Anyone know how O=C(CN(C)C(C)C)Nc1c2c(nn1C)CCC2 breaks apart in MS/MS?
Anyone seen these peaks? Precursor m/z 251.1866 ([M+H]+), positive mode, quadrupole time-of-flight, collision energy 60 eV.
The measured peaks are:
[68.0502,4%] [70.0652,5%] [80.0480,9%] [82.0659,9%] [83.0602,14%] [84.0804,4%] [86.0965,100%] [93.0446,10%] [94.0638,13%] [97.0606,4%] [97.0763,9%] [107.0605,5%] [110.0716,34%] [121.0772,9%] [123.0769,7%] [138.1038,15%]
Collision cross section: 161.9
